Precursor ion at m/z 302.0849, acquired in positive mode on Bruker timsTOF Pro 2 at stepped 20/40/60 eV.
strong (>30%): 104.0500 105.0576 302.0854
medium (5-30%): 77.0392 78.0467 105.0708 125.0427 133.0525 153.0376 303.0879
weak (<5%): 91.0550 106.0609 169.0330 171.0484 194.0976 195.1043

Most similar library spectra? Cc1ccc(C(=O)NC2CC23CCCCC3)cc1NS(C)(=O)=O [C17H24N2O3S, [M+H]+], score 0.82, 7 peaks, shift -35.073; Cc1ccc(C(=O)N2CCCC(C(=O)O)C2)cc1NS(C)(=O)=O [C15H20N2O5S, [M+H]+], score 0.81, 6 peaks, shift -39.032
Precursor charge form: [M+H-CH3OH]+
Candidate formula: C17H19NO4S
Peak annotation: 153.0376 C8H9OS+, 133.0525 C8H7NO+, 105.0708 C8H9+, 105.0576 C7H7N+, 104.0500 C7H6N+
Which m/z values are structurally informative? 77.0392 = phenyl
Deduced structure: COC(=O)c1ccc(C)c(NS(=O)(=O)c2ccc(C)cc2C)c1
